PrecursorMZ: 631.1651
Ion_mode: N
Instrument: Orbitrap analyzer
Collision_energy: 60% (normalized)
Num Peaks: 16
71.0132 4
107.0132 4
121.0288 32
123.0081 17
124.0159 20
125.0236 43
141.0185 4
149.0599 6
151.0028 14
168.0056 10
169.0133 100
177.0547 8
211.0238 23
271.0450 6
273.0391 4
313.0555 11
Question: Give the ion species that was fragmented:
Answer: [M-H]-
Question: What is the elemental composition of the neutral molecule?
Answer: C30H32O15
Question: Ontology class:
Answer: Lipids and lipid-like molecules > Prenol lipids
Question: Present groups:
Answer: ester; phenol; alcohol; glycoside; benzene ring
Question: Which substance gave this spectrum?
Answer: galloylpaeoniflorin
Question: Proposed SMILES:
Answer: CC12CC3(O)OC(O1)C1(COC(=O)c4ccccc4)C3CC21OC1OC(COC(=O)c2cc(O)c(O)c(O)c2)C(O)C(O)C1O
